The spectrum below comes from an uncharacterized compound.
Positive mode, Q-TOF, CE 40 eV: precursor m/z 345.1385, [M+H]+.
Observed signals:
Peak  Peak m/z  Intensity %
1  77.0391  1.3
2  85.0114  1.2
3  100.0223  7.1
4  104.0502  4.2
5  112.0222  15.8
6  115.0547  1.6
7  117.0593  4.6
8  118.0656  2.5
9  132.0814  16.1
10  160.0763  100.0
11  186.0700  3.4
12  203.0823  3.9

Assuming [M+H]+, subtracting the adduct gives 345.1385 - 1.0073 = 344.1312 Da for the neutral.
73 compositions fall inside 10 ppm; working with C17H20N4O2S (+1.5 ppm; RDBE 10).
Explaining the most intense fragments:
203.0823 C11H11N2O2+, loss of C6H10N2S
186.0700 C7H12N3OS+, loss of C10H9NO
160.0763 C10H10NO+, loss of C7H11N3OS
132.0814 C9H10N+, loss of C8H11N3O2S
112.0222 C5H6NS+, loss of C12H15N3O2
104.0502 C7H6N+, loss of C10H15N3O2S
100.0223 C4H6NS+, loss of C13H15N3O2
So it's Cc1ncsc1CN(C)C(=O)NC1CC(=O)N(c2ccccc2)C1, which fits C17H20N4O2S.
